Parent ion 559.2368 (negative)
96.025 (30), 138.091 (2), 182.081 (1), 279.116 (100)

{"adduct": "[2M-H]-", "neutral_mass": "280.1223", "formula": "C14H17FN2O3", "fragments": "96.025 C5H3FN-", "rdbe": "7", "smiles": "O=C(O)CC1CCCN(C(=O)c2ccncc2F)CC1", "instrument": "Bruker timsTOF Pro 2", "collision_energy": "20/40/60 eV combined", "ccs": "226.6"}
